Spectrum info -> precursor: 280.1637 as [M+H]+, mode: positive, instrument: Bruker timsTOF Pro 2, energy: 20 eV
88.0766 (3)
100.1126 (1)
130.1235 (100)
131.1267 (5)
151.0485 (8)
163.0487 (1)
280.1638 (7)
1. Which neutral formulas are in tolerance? C12H20F3N3O (+2.1 ppm), C9H22ClN7O (-3.6 ppm), C15H19F2N3 (+6.2 ppm), C14H21N3O3 (-6.7 ppm); 10 CHNOPSFCl formulas within 10 ppm
2. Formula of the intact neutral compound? C12H20F3N3O
3. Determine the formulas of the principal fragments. 151.0485 C5H6F3N2+, 130.1235 C7H16NO+, 88.0766 C4H10NO+
4. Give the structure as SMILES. CC(O)CN(Cc1nccn1CC(F)(F)F)C(C)C
